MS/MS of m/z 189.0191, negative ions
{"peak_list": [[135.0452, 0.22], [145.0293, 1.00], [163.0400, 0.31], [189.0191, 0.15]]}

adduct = [M-H]-
formula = C10H6O4
precursor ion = C10H5O4-
smiles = O=C(O)c1ccc2c(=O)ccoc2c1
instrument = Orbitrap ID-X
collision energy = NCE 20%
